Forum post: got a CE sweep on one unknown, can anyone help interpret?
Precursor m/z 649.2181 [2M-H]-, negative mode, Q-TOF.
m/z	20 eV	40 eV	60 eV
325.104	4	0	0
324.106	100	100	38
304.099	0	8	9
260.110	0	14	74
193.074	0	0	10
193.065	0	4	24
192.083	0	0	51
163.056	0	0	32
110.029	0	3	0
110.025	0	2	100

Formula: C16H17F2NO4
Name: 2-{[4-(2,4-difluorophenyl)oxan-4-yl]carbamoyl}cyclopropane-1-carboxylic acid
Smiles: O=C(O)C1CC1C(=O)NC1(c2ccc(F)cc2F)CCOCC1
